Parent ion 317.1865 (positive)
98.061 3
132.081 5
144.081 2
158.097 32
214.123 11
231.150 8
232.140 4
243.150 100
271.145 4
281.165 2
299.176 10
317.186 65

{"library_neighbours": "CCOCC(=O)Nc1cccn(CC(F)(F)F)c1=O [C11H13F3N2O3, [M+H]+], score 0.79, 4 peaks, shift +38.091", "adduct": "[M+H]+", "candidate_formulas": "C18H24N2O3 (+1.7 ppm), C16H29O4P (-3.6 ppm), C18H24F4 (-6.9 ppm), C18H27ClF2 (+7.2 ppm); 24 CHNOPSFCl formulas within 10 ppm", "formula": "C18H24N2O3", "fragments": "299.176 C18H23N2O2+, 271.145 C16H19N2O2+, 243.150 C15H19N2O+, 231.150 C14H19N2O+, 214.123 C14H16NO+, 158.097 C11H12N+, 132.081 C9H10N+", "groups": "amide; lactam; benzene ring", "name": "1-{2-[1-(2-ethoxyacetyl)-2,3-dihydro-1H-indol-3-yl]ethyl}pyrrolidin-2-one", "smiles": "CCOCC(=O)N1CC(CCN2CCCC2=O)c2ccccc21", "instrument": "Bruker timsTOF Pro 2", "collision_energy": "20 eV", "ccs": "169.2"}
